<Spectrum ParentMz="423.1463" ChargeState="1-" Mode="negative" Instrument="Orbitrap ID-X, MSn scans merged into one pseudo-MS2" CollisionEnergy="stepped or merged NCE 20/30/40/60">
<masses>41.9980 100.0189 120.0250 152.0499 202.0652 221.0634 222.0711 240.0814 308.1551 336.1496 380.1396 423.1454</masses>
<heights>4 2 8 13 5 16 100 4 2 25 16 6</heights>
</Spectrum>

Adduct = [M-H]-
Formula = C22H21FN4O4
Smiles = C(=O)(NC(CCCNC(N)=O)C(=O)O)c1cc(-c2ccc(F)cc2)nc2ccccc12
Name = EiM08-22274
